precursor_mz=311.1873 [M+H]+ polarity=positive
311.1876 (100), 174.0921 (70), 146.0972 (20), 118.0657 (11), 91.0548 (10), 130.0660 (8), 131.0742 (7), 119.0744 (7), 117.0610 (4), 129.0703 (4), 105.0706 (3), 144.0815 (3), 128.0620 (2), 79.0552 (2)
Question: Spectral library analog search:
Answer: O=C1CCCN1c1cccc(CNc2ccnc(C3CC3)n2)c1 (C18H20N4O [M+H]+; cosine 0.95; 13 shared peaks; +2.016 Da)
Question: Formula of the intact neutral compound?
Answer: C18H22N4O
Question: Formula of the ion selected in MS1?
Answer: C18H23N4O+
Question: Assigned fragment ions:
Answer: 174.0921 C11H12NO+, 146.0972 C10H12N+, 118.0657 C8H8N+
Question: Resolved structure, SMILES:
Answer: c1cc(CNc2ccnc(C(C)C)n2)cc(N2CCCC2=O)c1
Question: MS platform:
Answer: Bruker timsTOF Pro 2
Question: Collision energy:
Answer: stepped 20/40/60 eV
Question: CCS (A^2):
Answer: 173.8
